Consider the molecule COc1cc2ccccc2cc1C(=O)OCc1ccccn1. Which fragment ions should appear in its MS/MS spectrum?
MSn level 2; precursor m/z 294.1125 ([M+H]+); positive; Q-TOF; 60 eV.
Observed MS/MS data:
* {77.039, 7.2} = C6H5+
* {101.039, 2.9}
* {114.047, 20.0} = C9H6+
* {126.047, 4.8} = C10H6+
* {127.055, 100.0} = C10H7+
* {129.068, 4.6}
* {142.042, 34.9} = C10H6O+
* {155.049, 3.9} = C11H7O+
* {170.037, 4.4} = C11H6O2+
* {185.060, 2.5} = C12H9O2+
